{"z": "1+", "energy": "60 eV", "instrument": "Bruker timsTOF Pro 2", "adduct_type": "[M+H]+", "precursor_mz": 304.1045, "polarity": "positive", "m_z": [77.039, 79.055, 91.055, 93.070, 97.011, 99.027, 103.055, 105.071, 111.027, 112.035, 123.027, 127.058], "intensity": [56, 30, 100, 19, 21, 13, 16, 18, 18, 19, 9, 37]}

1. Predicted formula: C13H21NO3S2
2. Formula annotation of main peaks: 127.058 C7H11S+, 123.027 C7H7S+
3. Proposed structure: CC(C)(C)c1ccc(S(=O)(=O)NC2CCCOC2)s1
4. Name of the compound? 5-tert-butyl-N-[(3R)-oxan-3-yl]thiophene-2-sulfonamide
